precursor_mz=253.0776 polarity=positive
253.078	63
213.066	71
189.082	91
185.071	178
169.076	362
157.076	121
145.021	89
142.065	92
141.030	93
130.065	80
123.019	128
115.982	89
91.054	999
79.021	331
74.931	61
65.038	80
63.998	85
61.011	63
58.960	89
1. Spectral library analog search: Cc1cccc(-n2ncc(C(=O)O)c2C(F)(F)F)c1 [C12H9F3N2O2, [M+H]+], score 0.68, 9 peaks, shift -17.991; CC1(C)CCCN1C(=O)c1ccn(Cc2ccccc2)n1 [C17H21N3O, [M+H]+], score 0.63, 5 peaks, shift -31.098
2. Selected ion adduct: [M+H]+
3. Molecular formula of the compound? C12H10F2N2O2
4. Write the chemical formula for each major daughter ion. 189.082 C11H10FN2+; 185.071 C11H9N2O+; 169.076 C11H9N2+; 157.076 C10H9N2+; 145.021 C5H3F2N2O+; 142.065 C10H8N+; 123.019 C5H3N2O2+; 91.054 C7H7+
5. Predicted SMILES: Cc1ccccc1-n1ncc(C(=O)O)c1C(F)F
6. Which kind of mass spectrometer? Orbitrap ID-X
7. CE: NCE 45%
